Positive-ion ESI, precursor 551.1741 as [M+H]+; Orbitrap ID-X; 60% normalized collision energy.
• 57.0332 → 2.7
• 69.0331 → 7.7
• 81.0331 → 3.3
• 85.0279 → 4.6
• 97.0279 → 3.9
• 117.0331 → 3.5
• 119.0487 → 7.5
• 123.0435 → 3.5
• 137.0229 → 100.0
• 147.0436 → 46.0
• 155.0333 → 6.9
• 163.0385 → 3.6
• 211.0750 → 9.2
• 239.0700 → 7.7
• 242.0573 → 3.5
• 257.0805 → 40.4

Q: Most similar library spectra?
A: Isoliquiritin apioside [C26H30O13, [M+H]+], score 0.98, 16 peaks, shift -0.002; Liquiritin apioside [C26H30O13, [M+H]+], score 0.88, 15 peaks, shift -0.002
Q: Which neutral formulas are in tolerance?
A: C24H28F6N4S2 (+1.6 ppm), C16H24F6N10O3S (+1.9 ppm), C30H24FN6O2P (-2.6 ppm), C26H30O13 (-3.3 ppm), C21H27N8O8P (-3.9 ppm); 308 CHNOPSFCl formulas within 5 ppm
Q: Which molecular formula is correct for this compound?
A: C26H30O13
Q: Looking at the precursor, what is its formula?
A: C26H31O13+
Q: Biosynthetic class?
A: Shikimates and Phenylpropanoids; Flavonoids; Chalcones
Q: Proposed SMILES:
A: O=C(C=Cc1ccc(O)cc1)c1ccc(OC2OC(CO)C(O)C(O)C2OC2OCC(O)(CO)C2O)cc1O
Q: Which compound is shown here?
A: Licraside
